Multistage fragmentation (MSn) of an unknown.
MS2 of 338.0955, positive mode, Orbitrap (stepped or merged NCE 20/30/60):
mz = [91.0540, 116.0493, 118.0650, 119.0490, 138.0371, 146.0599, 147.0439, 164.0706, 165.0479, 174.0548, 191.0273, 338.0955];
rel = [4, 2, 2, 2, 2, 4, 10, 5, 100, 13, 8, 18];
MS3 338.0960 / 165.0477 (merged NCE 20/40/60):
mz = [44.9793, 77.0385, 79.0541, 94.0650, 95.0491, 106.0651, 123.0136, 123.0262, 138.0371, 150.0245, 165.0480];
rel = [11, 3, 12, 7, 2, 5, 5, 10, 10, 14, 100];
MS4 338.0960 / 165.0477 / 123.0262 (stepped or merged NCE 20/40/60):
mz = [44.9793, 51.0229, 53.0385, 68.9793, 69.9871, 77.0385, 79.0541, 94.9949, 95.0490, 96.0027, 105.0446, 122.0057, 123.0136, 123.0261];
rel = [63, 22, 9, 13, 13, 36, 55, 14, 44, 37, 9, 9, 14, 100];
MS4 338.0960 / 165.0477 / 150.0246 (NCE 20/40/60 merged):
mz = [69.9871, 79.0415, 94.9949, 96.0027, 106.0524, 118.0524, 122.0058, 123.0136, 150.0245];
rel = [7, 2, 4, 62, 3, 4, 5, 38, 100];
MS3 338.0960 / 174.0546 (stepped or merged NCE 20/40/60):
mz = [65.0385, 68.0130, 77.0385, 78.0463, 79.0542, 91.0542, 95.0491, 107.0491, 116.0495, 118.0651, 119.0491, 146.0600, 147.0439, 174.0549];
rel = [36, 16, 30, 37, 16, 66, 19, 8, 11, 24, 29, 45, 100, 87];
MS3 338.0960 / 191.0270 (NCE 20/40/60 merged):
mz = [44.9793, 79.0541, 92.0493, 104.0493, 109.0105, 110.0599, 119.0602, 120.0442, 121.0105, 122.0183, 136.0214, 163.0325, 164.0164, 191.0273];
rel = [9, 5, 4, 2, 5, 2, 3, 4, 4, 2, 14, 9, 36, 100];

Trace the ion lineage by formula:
C18H16N3O2S+, minus C10H7NO2 gives C8H9N2S+, minus CH2N2 gives C7H7S+
C18H16N3O2S+, minus C10H7NO2 gives C8H9N2S+, minus CH3 gives C7H6N2S+
C18H16N3O2S+, minus C8H8N2S gives C10H8NO2+
C18H16N3O2S+, minus C9H9NO gives C9H7N2OS+
1. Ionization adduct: [M+H]+
2. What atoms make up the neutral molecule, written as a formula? C18H15N3O2S
3. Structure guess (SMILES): Cc1ccc2nc(NC(=O)Cc3noc4ccc(C)cc34)sc2c1
4. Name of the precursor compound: 2-(5-methyl-1,2-benzisoxazol-3-yl)-N-(6-methyl-1,3-benzothiazol-2-yl)acetamide
